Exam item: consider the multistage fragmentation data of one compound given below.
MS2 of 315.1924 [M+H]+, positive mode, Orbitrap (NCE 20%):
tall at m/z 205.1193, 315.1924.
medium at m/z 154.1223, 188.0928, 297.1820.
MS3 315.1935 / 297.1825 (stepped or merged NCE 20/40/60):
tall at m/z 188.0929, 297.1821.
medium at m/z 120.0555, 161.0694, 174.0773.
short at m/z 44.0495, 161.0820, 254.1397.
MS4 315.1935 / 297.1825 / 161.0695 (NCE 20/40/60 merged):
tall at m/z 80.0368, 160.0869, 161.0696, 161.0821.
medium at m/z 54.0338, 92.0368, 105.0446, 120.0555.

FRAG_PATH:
C16H23N6O+, minus H2O gives C16H21N6+, minus C9H14N gives C7H7N5+
Suggest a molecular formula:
C16H22N6O
Annotation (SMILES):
O=C(NCCNc1ccc(-n2cccn2)nn1)C1CCCCC1
